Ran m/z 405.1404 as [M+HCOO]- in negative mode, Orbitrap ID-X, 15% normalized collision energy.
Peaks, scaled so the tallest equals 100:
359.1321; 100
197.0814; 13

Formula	C16H24O9
Fragments	197.0814 C10H13O4-
Np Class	Terpenoids; Monoterpenoids; Iridoids monoterpenoids
Smiles	CC1CCC2C(C(=O)O)=COC(OC3OC(CO)C(O)C(O)C3O)C12
Reported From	Argylia radiata, Nepeta cataria, Pedicularis verticillata, among others
